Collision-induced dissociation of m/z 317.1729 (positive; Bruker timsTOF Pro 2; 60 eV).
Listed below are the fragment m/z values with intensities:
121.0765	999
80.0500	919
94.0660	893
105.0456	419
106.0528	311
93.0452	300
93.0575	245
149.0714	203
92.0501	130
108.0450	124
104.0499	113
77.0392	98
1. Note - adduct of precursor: [M+H]+
2. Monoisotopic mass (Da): 316.1648
3. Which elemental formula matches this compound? C15H20N6O2
4. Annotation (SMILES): Cn1cc(C(=O)N2CCCC(c3nc(=O)[nH][nH]3)C2)c(C2CC2)n1
5. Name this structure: 5-[1-(3-cyclopropyl-1-methyl-1H-pyrazole-4-carbonyl)piperidin-3-yl]-2,3-dihydro-1H-1,2,4-triazol-3-one
